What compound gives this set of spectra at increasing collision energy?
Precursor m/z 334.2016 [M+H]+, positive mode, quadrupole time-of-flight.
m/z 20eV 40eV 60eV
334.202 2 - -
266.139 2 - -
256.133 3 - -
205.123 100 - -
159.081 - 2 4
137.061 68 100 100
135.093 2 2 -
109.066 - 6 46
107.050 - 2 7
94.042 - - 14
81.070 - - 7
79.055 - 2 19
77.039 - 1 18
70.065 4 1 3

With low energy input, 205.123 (C13H17O2+) is the prominent product ion; with high energy input, 137.061 (C8H9O2+) is.
- Which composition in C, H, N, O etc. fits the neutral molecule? C19H27NO4
- Which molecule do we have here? N-{[2-(cyclopentyloxy)-4-methoxyphenyl]methyl}-3-hydroxy-3-methylcyclobutane-1-carboxamide
- Resolved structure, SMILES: COc1ccc(CNC(=O)C2CC(C)(O)C2)c(OC2CCCC2)c1
